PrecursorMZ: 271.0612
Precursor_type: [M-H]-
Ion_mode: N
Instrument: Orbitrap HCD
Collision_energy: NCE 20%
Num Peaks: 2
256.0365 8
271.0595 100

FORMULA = C15H12O5
PRECURSOR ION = C15H11O5-
NEUTRAL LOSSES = CH3 (a methyl radical) to 256.0365
NP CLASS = Polyketides; Xanthones
NAME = Griseoxanthone C
SMILES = COc1cc(O)c2c(=O)c3c(C)cc(O)cc3oc2c1
MAIN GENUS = Penicillium
